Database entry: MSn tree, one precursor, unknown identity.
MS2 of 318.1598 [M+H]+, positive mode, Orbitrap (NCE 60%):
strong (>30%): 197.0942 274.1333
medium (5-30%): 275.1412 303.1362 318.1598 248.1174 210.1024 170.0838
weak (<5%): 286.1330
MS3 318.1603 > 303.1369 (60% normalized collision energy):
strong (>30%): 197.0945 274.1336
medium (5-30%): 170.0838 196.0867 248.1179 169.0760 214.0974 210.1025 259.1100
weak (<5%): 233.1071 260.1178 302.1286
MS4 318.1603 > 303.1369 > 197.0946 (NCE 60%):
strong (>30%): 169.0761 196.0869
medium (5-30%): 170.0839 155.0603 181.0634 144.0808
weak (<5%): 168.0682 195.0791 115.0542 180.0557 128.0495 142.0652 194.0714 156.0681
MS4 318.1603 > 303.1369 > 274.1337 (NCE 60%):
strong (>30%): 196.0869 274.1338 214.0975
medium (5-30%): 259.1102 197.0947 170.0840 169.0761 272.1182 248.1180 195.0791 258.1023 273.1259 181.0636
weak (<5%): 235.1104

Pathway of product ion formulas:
C20H20N3O+ -(CH3)-> C19H17N3O+ -(C7H6O)-> C12H11N3+
C20H20N3O+ -(CH3)-> C19H17N3O+ -(CHO)-> C18H16N3+
FORMULA	C20H19N3O
NAME	3-(4-methoxyphenyl)-2,5,7-trimethyl-3H-pyrido[4,3,2-de]quinazoline
SMILES	COc1ccc(N2C(C)=Nc3ccc(C)c4nc(C)cc2c34)cc1
